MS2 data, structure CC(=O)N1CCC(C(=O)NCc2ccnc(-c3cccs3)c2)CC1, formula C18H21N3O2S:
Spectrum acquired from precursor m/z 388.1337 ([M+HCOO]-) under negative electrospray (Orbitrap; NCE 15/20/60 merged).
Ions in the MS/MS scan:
strong (>30%): 342.1281 44.9976
medium (5-30%): 300.1165 58.0292 160.0217
weak (<5%): 41.9980 126.0917
